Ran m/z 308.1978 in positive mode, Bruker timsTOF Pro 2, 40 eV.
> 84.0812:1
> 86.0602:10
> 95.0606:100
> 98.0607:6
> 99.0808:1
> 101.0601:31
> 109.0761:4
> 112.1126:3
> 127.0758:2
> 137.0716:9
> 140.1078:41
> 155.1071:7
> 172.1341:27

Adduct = [M+H]+
Formula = C16H25N3O3
Fragments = 140.1078 C8H14NO+, 101.0601 C5H9O2+, 95.0606 C5H7N2+
Smiles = n1cc(CCC(=O)N2CCC(C(=O)OC)C2C(C)C)cn1C
